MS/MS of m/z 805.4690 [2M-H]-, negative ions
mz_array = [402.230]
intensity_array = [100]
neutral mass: 403.2372
formula: C24H29N5O
fragments: 402.230 C24H28N5O-
instrument: Bruker timsTOF Pro 2
collision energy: 20 eV
ccs: 286.2
